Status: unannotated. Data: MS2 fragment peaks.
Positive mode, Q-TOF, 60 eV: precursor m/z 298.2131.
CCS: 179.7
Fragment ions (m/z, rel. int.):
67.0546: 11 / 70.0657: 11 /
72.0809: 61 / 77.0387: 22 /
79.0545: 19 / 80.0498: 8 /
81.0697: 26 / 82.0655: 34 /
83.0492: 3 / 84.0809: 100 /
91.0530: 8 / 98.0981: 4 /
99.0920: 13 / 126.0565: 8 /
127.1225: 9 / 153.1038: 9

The [M+H]+ assignment implies a neutral mass of 298.2131 - 1.0073 = 297.2058 Da.
10 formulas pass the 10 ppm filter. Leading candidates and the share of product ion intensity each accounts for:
C8H27N9OS -0.3 ppm, 55%
C15H27N3O3 +2.0 ppm, 95%
C13H24FN7 -6.4 ppm, 93%
Peak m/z 126.0565 is consistent with C6H8NO2+, a subformula of C15H27N3O3 but not of C13H24FN7.
The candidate C15H27N3O3 wins on explained fragment intensity; error +2.0 ppm, RDBE 4.
Working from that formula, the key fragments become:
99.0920 C5H11N2+, loss of C10H17NO3
84.0809 C5H10N+, loss of C10H18N2O3; tetrahydropyridinium (piperidine type)
82.0655 C5H8N+, loss of C10H20N2O3
81.0697 C6H9+, loss of C9H19N3O3
79.0545 C6H7+, loss of C9H21N3O3
77.0387 C6H5+, loss of C9H23N3O3
72.0809 C4H10N+, loss of C11H18N2O3
Cleavage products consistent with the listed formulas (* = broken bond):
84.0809 *C1CCN(*)CC1
82.0655 *C1CCN(*)CC1
So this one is N-[2-(4-hydroxyoxan-4-yl)ethyl]-1,4-diazabicyclo[3.2.2]nonane-4-carboxamide, C15H27N3O3, with SMILES O=C(NCCC1(O)CCOCC1)N1CCN2CCC1CC2.
This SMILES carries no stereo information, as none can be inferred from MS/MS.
